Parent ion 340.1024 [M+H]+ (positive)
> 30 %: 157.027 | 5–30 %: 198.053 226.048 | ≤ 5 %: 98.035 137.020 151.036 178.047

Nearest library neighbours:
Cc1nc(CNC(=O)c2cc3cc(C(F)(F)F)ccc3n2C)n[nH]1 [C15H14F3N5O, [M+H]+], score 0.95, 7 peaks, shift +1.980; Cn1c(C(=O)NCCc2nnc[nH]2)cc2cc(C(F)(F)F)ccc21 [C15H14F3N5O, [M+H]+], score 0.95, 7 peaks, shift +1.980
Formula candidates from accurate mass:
C15H17NO8 (-0.9 ppm), C14H12F3N5O2 (+2.4 ppm), C16H18FNO4S (+3.1 ppm), C14H24Cl2NO2P (+8.7 ppm); 74 CHNOPSFCl formulas within 10 ppm
Empirical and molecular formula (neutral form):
C14H12F3N5O2
Interpreted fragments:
226.048 C11H7F3NO+, 198.053 C10H7F3N+
Assigned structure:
Cn1c(C(=O)NCc2n[nH]c(=O)[nH]2)cc2cc(C(F)(F)F)ccc21
Which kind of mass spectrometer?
Bruker timsTOF Pro 2
CE:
60 eV
Collision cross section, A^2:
182.9
